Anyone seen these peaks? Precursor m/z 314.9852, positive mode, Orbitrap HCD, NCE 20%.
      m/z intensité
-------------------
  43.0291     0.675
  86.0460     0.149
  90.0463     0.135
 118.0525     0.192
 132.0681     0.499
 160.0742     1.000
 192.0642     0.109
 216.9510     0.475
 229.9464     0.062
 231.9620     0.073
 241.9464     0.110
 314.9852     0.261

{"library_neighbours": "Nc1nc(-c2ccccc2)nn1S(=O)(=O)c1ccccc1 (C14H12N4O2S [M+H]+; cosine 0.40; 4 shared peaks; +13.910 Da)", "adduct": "[M+H]+", "formula": "C8H7IN6", "fragments": "231.9620 C7H7IN+; 229.9464 C7H5IN+; 86.0460 CH4N5+", "name": "N-(5-amino-1H-tetraazol-1-yl)-N-(3-iodobenzylidene)amine", "smiles": "Nc1nnnn1N=Cc1cccc(I)c1"}
